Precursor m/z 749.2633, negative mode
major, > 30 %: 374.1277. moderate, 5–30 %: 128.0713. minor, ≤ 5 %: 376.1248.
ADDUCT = [2M-H]-
FORMULA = C19H22ClN3O3
SMILES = Cc1nn(-c2ccc(Cl)cc2)c(C)c1CC(=O)N1CCC(C(=O)O)CC1
NAME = 1-{2-[1-(4-chlorophenyl)-3,5-dimethyl-1H-pyrazol-4-yl]acetyl}piperidine-4-carboxylic acid
INSTRUMENT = Bruker timsTOF Pro 2
COLLISION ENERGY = 40 eV
CCS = 265.7
